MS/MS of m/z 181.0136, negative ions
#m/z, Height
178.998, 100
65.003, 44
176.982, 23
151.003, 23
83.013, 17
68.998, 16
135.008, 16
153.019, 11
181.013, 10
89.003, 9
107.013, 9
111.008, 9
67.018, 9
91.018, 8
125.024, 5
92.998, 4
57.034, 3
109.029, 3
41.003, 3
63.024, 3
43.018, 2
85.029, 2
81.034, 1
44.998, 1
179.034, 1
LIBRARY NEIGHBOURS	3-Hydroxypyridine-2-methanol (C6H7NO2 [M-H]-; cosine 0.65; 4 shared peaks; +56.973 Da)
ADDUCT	[M-H]-
CANDIDATE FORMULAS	C6H8F2O2S (-2.4 ppm), C8H6O5 (-3.6 ppm), C9H7FOS (+3.9 ppm)
FORMULA	C8H6O5
PRECURSOR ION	C8H5O5-
CLASS	Phenols
NP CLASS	Polyketides > Phloroglucinols
SMILES	O=Cc1c(O)cc(O)c(C=O)c1O
NAME	2,4,6-Trihydroxyisophthalaldehyde
INSTRUMENT	Orbitrap ID-X
COLLISION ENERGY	NCE 45%
